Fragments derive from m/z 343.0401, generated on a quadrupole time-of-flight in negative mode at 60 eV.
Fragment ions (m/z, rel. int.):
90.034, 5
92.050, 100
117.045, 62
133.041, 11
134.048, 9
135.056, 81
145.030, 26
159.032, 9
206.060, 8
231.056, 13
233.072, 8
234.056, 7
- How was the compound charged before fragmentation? [M-H]-
- What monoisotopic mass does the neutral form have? 344.0467
- Neutral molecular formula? C16H12N2O5S
- Propose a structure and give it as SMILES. NC(=O)c1ccc(NS(=O)(=O)c2ccc3oc(=O)ccc3c2)cc1
